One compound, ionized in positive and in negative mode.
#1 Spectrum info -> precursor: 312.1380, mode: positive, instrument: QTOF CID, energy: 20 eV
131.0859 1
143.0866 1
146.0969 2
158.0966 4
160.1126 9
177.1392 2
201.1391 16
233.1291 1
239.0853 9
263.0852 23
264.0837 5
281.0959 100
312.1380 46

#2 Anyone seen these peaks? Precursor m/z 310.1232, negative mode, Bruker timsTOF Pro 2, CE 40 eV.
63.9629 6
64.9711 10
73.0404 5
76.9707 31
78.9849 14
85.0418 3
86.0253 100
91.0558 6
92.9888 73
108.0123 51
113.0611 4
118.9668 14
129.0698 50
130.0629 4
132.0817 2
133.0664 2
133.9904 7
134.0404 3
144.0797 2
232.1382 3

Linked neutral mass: 311.1307 from 312.1380 as [M+H]+; 311.1305 from 310.1232 as [M-H]-
Q: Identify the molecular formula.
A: C14H21N3O3S
Q: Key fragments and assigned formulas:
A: from the [M+H]+ precursor, 281.0959 C13H17N2O3S+; 263.0852 C13H15N2O2S+; 239.0853 C11H15N2O2S+; 201.1391 C13H17N2+; 160.1126 C11H14N+
Q: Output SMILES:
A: CNS(=O)(=O)CC(=O)N1CC(CN)C(c2ccccc2)C1
